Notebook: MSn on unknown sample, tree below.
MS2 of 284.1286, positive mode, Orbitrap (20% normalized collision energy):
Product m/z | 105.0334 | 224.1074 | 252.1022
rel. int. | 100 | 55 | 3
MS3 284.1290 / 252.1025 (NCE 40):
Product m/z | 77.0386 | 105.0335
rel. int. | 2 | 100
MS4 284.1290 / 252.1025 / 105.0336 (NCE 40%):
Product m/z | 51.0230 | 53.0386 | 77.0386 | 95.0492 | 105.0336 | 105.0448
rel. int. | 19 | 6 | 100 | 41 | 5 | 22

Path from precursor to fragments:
C17H18NO3+, minus CH4O gives C16H14NO2+, minus C9H9NO gives C7H5O+
Q: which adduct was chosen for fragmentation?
[M+H]+
Predicted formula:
C17H17NO3
Name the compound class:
Amino acids, peptides, and analogues
What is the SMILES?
c1ccc(C(=O)NC(Cc2ccccc2)C(=O)OC)cc1
Compound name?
N-Benzoyl-L-Phenylalanine Methyl Ester
